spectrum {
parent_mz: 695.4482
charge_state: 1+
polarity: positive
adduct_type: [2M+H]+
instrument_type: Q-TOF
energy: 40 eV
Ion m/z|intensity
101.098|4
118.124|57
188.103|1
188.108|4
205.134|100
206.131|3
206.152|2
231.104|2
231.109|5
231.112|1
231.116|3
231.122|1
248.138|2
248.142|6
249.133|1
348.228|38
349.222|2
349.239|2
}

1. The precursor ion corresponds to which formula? C38H59N6O6+
2. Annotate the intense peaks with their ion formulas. 348.228 C19H30N3O3+, 205.134 C12H17N2O+, 188.108 C12H14NO+, 118.124 C6H16NO+, 101.098 C6H13O+
3. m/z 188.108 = C12H14NO+
4. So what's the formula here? C19H29N3O3
5. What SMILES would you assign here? CC(C)C(C)(CO)NC(=O)NC1CCN(C(=O)c2ccccc2)CC1
